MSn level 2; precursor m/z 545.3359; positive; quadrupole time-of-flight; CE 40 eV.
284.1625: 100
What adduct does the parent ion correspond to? [2M+Na]+
Which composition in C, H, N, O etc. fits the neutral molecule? C16H23NO2
Annotate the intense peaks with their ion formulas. 284.1625 C16H23NNaO2+
